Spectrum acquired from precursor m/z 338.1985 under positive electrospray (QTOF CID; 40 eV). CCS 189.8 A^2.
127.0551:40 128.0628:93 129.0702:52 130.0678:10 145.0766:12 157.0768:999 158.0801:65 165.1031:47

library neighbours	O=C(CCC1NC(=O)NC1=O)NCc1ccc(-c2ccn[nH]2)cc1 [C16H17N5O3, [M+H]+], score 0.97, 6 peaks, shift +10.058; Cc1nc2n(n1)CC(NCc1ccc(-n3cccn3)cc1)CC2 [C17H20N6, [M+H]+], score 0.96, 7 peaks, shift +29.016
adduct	[M+H]+
neutral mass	337.1903
formula	C19H23N5O
precursor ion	C19H24N5O+
groups	amide, benzene ring, pyrazole
smiles	CCn1cc(C(=O)NCc2ccc(-c3ccn[nH]3)cc2)c(C(C)C)n1
